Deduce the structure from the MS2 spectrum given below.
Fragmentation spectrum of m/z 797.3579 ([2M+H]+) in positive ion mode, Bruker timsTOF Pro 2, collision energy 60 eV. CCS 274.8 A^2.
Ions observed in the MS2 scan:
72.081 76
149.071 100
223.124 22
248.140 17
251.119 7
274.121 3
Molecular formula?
C21H23FN4O3
Best-matching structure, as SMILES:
CCCC(NC(=O)NCc1ccc(F)cc1)C(=O)Nc1ccc2oc(C)nc2c1
Compound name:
2-({[(4-fluorophenyl)methyl]carbamoyl}amino)-N-(2-methyl-1,3-benzoxazol-5-yl)pentanamide
